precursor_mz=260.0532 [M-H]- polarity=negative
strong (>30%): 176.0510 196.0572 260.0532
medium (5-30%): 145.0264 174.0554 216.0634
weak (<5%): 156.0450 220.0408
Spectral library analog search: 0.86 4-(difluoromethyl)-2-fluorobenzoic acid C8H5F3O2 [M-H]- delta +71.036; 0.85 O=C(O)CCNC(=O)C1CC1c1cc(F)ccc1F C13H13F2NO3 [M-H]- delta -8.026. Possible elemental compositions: C6H11ClF3N5O (+0.2 ppm), C9H15N3O2S2 (-0.4 ppm), C7H17FNO4PS (+1.8 ppm), C8H15Cl2F2N3 (-2.4 ppm), C11H10F3NO3 (-3.1 ppm); 17 CHNOPSFCl formulas within 5 ppm. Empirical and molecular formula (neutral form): C11H10F3NO3. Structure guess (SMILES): CN(CC(=O)O)C(=O)c1cccc(C(F)(F)F)c1. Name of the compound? 2-{N-methyl-1-[3-(trifluoromethyl)phenyl]formamido}acetic acid. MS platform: Orbitrap ID-X. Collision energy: 20% (normalized).
